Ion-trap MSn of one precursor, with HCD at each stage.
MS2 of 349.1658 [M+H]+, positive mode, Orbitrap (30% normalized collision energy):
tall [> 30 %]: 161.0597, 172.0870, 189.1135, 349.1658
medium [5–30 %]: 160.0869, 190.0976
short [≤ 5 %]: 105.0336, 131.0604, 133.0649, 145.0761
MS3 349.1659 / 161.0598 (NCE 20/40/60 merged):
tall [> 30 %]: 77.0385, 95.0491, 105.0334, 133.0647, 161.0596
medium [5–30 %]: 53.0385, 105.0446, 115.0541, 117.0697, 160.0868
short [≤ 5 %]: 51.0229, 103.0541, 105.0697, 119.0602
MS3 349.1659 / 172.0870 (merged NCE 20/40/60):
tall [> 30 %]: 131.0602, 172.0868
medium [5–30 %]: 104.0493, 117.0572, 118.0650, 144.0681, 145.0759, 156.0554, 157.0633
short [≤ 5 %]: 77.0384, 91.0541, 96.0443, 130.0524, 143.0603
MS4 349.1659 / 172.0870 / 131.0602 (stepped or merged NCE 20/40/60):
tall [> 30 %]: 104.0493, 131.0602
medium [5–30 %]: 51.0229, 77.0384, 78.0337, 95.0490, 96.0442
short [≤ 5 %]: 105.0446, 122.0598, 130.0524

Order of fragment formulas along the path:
C20H21N4O2+, minus C10H12N4 gives C10H9O2+
C20H21N4O2+, minus C10H11NO2 gives C10H10N3+, minus C2H3N gives C8H7N2+
formula: C20H20N4O2
smiles: Cn1cc(-c2ncccc2CNC(=O)CCC(=O)c2ccccc2)cn1
